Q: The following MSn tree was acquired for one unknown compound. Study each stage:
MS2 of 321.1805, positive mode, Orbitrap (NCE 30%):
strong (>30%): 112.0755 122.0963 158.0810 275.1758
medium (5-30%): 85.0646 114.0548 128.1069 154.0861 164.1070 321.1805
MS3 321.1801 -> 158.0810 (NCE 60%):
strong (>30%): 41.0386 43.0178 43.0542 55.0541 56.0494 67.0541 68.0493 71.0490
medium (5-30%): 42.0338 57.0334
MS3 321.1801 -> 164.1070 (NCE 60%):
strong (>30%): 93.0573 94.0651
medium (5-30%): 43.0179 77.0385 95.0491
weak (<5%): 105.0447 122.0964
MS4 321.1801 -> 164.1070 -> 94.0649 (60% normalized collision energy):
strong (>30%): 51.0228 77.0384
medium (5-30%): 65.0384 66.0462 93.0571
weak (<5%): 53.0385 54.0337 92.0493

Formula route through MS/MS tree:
C17H25N2O4+ -(C10H13NO)-> C7H12NO3+
C17H25N2O4+ -(C7H11NO3)-> C10H14NO+ -(C4H6O)-> C6H8N+
Q: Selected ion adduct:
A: [M+H]+
Q: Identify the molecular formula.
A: C17H24N2O4
Q: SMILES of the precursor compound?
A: O=C(O)C(CC(=O)Nc1ccccc1CC)NCC1CCCO1
